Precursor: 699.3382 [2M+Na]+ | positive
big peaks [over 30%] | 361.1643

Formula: C19H22N4O2. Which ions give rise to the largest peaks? 361.1643 C19H22N4NaO2+. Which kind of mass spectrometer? Bruker timsTOF Pro 2. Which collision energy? 60 eV. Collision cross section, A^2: 258.9.
